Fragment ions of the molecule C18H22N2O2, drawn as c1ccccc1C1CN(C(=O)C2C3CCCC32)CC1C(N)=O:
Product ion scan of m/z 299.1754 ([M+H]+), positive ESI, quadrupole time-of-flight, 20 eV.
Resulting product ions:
191.119 / 100 C11H15N2O+
299.176 / 53 C18H23N2O2+
109.065 / 50 C7H9O+
282.150 / 8 C18H20NO2+
174.092 / 7 C11H12NO+
81.071 / 6 C6H9+
Collision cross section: 174.5
